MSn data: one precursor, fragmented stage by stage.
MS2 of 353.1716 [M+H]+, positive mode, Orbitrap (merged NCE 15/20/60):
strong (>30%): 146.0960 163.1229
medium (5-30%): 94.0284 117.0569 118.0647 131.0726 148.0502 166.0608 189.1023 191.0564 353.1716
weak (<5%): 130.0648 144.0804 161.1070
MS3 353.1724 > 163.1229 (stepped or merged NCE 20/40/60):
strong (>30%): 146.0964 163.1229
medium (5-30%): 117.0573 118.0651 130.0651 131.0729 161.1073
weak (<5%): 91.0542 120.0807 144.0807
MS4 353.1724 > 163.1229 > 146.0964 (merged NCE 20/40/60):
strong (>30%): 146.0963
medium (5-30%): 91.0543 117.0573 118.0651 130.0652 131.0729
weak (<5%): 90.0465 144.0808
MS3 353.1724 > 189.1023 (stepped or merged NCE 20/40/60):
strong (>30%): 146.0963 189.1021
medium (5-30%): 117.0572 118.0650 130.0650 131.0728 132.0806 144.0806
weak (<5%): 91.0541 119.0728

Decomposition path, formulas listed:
C18H21N6O2+ -(C8H6N4O2)-> C10H15N2+ -(H3N)-> C10H12N+
C18H21N6O2+ -(C7H8N4O)-> C11H13N2O+
1. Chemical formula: C18H20N6O2
2. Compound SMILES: O=C(NCc1nc(-c2ccco2)n[nH]1)N1CCC(c2ccccn2)CC1
